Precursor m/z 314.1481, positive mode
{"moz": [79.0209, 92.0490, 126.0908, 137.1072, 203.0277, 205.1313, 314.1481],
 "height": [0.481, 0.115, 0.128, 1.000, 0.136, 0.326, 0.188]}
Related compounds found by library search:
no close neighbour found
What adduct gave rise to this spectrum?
[M+Na]+
Which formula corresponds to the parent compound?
C15H21N3O3
Predicted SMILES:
CC(=O)N(CC1CCCN1C(=O)Cc1ccon1)C1CC1
MS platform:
Orbitrap ID-X
Energy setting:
NCE 45%
